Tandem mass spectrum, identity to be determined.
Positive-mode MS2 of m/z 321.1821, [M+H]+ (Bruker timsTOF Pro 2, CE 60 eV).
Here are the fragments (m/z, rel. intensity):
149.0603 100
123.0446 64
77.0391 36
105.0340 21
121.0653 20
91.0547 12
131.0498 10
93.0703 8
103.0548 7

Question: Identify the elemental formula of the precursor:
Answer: C17H25N2O4+
Question: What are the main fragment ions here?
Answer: 149.0603 C9H9O2+; 123.0446 C7H7O2+; 77.0391 C6H5+
Question: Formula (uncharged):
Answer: C17H24N2O4
Question: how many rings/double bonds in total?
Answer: 7
Question: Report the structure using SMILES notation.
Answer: CNC(=O)C1(COC)CCCN1Cc1ccc2c(c1)OCCO2
